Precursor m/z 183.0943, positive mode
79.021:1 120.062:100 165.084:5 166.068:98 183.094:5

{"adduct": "[M+H]+", "formula": "C6H12F2N2O2", "fragments": "166.068 C6H10F2NO2+; 165.084 C6H11F2N2O+; 120.062 C5H8F2N+", "class": "Carboxylic acids and derivatives / Amino acids, peptides, and analogues", "smiles": "NCCCC(N)(C(=O)O)C(F)F", "name": "Eflornithine", "instrument": "Orbitrap ID-X", "collision_energy": "NCE 20%"}
